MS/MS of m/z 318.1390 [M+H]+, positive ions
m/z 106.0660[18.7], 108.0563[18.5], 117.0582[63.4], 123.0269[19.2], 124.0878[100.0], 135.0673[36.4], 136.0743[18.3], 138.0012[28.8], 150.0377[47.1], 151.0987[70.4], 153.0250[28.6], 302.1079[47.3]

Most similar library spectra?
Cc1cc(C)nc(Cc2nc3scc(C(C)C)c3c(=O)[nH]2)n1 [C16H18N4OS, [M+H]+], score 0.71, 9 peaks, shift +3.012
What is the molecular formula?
C15H19N5OS
Assigned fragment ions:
302.1079 C14H16N5OS+; 124.0878 C6H10N3+; 108.0563 C5H6N3+
What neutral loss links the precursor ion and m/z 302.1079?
CH4
Unsaturation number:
9
Name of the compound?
5-(propan-2-yl)-2-{[5-(propan-2-yl)-4H-1,2,4-triazol-3-yl]methyl}-3H,4H-thieno[2,3-d]pyrimidin-4-one
Candidate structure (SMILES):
CC(C)c1nnc(Cc2nc3scc(C(C)C)c3c(=O)[nH]2)[nH]1
Instrument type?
Bruker timsTOF Pro 2
Which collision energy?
60 eV
Collision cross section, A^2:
177.5
